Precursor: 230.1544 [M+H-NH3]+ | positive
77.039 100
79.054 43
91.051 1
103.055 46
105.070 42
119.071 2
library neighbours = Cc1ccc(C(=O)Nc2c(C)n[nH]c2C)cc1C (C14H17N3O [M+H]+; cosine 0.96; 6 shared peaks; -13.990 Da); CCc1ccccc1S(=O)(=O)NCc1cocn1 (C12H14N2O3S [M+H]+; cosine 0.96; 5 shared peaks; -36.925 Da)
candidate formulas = C15H22N2O (+1.9 ppm), C14H27ClO (-5.6 ppm), C8H19FN8 (+8.1 ppm); 5 CHNOPSFCl formulas within 10 ppm
formula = C15H22N2O
rdbe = 6
smiles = CN(CCc1ccccc1)C(=O)CC1(N)CCC1
instrument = Bruker timsTOF Pro 2
collision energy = 60 eV
ccs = 147.4
